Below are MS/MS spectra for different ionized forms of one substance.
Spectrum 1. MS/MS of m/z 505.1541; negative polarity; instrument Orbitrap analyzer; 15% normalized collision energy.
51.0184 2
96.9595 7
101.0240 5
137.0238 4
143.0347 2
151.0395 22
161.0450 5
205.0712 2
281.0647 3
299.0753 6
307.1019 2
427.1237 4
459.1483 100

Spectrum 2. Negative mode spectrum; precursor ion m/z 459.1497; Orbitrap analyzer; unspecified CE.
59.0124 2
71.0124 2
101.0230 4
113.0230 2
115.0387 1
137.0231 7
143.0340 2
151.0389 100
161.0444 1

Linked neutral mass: 460.1559 from 505.1541 as [M+HCOO]-, 460.1570 from 459.1497 as [M-H]-
{"formula": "C20H28O12", "fragments": "from the [M-H]- precursor, 151.0389 C8H7O3-, 137.0231 C7H5O3-, 101.0230 C4H5O3-", "class": "Organooxygen compounds / Carbohydrates and carbohydrate conjugates", "smiles": "COC(=O)c1ccccc1OC1OC(CO)C(O)C(O)C1OC1OC(C)C(O)C(O)C1O"}
